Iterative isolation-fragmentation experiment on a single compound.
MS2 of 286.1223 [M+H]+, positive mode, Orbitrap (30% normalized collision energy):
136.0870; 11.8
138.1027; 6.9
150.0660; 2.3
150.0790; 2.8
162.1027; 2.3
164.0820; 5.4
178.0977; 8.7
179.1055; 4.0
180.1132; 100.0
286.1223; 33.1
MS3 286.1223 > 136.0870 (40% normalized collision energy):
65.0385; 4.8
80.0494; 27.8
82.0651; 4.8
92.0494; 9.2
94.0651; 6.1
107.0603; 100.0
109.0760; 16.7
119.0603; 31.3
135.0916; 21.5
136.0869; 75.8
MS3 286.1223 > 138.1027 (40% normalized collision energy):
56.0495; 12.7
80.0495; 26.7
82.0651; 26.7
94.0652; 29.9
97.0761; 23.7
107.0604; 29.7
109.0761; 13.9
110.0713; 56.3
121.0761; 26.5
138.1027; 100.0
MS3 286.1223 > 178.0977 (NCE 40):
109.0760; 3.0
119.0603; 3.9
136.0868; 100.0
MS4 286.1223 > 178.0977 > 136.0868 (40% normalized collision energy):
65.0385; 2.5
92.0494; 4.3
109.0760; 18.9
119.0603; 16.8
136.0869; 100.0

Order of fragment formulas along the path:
C12H20N3O3S+ -(C5H10O3S)-> C7H10N3+
C12H20N3O3S+ -(C5H8O3S)-> C7H12N3+
C12H20N3O3S+ -(C3H8O2S)-> C9H12N3O+ -(C2H2O)-> C7H10N3+
{"formula": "C12H19N3O3S", "smiles": "C(C)(C)S(=O)(=O)CC(=O)Nc1c2c(nn1C)CCC2"}
